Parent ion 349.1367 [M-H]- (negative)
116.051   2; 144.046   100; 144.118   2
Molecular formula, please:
C21H19FN2O2
Which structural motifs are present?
amide; benzene ring; pyridine; aryl fluoride
Structure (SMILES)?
O=C(NC1CCC(c2ccc(F)cc2)C1)c1cc2ccccc2c(=O)[nH]1
What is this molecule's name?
N-[3-(4-fluorophenyl)cyclopentyl]-1-oxo-1,2-dihydroisoquinoline-3-carboxamide
Instrument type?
Bruker timsTOF Pro 2
CE:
40 eV
Collision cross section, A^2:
186.3
